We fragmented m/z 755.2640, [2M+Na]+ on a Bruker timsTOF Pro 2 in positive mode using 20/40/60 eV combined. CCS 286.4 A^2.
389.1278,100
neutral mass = 366.1380
formula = C21H19FN2O3
rdbe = 13
